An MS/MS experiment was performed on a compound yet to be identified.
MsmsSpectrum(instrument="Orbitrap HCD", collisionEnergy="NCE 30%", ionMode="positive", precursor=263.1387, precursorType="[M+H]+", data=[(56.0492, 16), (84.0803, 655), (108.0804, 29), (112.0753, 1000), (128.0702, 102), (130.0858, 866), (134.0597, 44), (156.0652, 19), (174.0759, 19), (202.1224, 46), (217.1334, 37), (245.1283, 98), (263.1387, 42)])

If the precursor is [M+H]+, then M = 263.1387 - 1.0073 = 262.1314 Da.
Against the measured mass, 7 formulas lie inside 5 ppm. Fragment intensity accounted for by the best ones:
C14H18N2O3 -1.2 ppm, 99%
C8H19N6O2P +2.7 ppm, 91%
C7H18N8OS -3.8 ppm, 62%
C7H15FN8O2 +4.7 ppm, 93%
m/z 202.1224 fits C13H16NO+ from C14H18N2O3 but has no sub-formula in C7H15FN8O2.
best_formula=C14H18N2O3 ppm_error=-1.2 rdbe=7
Fragment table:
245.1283 C14H17N2O2+, loss of water (H2O)
130.0858 C6H12NO2+, loss of C8H7NO
128.0702 C6H10NO2+, loss of C8H9NO
112.0753 C6H10NO+, loss of C8H9NO2
84.0803 C5H10N+, loss of C9H9NO3; tetrahydropyridinium (piperidine type)
Q: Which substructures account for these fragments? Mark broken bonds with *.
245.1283 *C(=O)C1CCCN(C(=O)Nc2cccc(C)c2)C1
130.0858 *N1CCCC(C(=O)O)C1
128.0702 *N1CCCC(C(=O)O)C1
84.0803 *C1CCCN(*)C1
Best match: 1-[(3-methylphenyl)carbamoyl]piperidine-3-carboxylic acid (C14H18N2O3), SMILES Cc1cccc(NC(=O)N2CCCC(C(=O)O)C2)c1
